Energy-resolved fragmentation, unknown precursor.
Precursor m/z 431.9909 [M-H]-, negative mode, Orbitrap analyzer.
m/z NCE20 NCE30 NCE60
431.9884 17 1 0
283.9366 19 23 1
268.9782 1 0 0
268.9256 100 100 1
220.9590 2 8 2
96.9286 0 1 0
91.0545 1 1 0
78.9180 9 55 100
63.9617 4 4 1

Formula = C19H16BrNO4S
Smiles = c12ccccc1c(S(=O)(=O)NC(Cc1ccccc1)C(=O)O)ccc2Br
